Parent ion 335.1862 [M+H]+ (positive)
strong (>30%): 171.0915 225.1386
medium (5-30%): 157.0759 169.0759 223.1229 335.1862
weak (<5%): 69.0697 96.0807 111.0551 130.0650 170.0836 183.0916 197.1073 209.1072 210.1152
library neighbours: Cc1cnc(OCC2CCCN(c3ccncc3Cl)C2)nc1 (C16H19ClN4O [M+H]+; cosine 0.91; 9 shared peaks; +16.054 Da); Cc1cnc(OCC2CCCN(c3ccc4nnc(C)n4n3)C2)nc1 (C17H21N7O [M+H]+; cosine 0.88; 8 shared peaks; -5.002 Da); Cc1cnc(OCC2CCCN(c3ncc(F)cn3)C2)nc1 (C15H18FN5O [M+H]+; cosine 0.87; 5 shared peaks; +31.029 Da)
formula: C20H22N4O
smiles: Cc1cnc(OCC2CCCN(c3ccnc4ccccc34)C2)nc1
instrument: Orbitrap ID-X
collision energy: NCE 45
